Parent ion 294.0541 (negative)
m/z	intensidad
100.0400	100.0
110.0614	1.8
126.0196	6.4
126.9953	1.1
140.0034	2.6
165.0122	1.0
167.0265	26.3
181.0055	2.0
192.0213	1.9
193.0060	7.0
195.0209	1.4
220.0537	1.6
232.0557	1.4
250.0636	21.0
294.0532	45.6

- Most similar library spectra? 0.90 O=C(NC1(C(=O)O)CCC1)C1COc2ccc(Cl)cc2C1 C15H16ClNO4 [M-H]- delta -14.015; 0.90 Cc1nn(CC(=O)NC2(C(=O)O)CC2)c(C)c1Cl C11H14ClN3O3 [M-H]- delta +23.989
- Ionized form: [M-H]-
- Monoisotopic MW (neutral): 295.0611
- Possible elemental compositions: C14H14ClNO4 (+0.8 ppm), C10H12F3N3O2S (+3.9 ppm), C7H16F2NO7P (-6.3 ppm), C10H10ClN7O2 (+9.9 ppm), C9H11F6NO3 (-10.0 ppm); 51 CHNOPSFCl formulas within 10 ppm
- Elemental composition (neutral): C14H14ClNO4
- Main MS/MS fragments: 250.0636 C13H13ClNO2-; 193.0060 C10H6ClO2-; 167.0265 C9H8ClO-; 126.0196 C5H4NO3-; 100.0400 C4H6NO2-
- In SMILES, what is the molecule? O=C(NC1(C(=O)O)CC1)C1COc2ccc(Cl)cc2C1
- Instrument: Bruker timsTOF Pro 2
- CE: 20 eV
- CCS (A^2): 172.5
